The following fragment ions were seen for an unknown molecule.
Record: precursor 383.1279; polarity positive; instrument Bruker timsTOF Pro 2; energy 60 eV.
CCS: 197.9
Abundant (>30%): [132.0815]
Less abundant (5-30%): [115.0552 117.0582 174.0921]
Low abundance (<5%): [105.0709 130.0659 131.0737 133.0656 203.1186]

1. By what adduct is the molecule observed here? [M+H]+
2. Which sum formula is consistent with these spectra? C20H19ClN4O2
3. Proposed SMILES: CC(=O)Nc1cccc2c1CCN(Cc1nc(-c3ccc(Cl)cc3)no1)C2
